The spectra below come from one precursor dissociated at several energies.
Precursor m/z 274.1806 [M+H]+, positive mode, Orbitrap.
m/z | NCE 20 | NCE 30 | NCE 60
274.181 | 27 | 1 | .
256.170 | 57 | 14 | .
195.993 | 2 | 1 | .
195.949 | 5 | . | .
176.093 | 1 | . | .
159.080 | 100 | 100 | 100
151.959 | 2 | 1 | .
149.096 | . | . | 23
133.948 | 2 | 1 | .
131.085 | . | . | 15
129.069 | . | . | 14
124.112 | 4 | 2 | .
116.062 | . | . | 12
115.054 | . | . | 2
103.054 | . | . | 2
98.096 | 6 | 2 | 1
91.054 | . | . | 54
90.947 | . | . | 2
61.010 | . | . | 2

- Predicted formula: C17H23NO2
- Candidate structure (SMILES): CC1(O)CCCN(C(=O)c2ccc3c(c2)CCCC3)C1
